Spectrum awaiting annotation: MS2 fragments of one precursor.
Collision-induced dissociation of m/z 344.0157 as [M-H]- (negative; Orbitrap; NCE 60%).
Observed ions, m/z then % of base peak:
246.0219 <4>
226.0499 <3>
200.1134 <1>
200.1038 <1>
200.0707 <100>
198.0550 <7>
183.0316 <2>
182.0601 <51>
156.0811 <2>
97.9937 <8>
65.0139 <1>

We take [M-H]-, so the intact neutral weighs 344.0157 + 1.0073 = 345.0230 Da.
Tolerance 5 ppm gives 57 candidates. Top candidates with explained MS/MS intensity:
C9H14Cl2FN5O2S +0.1 ppm, 99%
C10H18Cl2N3O2PS -1.3 ppm, 99%
C15H11N3O3S2 -3.5 ppm, 99%
Equal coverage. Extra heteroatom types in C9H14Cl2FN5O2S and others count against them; C15H11N3O3S2 stands (-3.5 ppm, RDBE 12).
Breaking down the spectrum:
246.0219 C12H8NO3S-, loss of C3H2N2S
182.0601 C12H8NO-, loss of C3H2N2O2S2
97.9937 C3H2N2S-, loss of C12H8NO3S
Confirmed: c1cc2c3c(cccc3c1S(=O)(=O)Nc1nccs1)C(=O)N2C (C15H11N3O3S2).
